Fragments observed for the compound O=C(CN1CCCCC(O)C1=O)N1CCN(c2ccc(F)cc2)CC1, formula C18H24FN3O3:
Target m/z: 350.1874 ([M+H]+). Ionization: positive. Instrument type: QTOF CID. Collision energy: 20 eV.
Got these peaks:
[350.186; 4% [C18H25FN3O3+] / 170.081; 100% [C8H12NO3+] / 142.087; 21% [C7H12NO2+] / 114.091; 5% [C6H12NO+]]
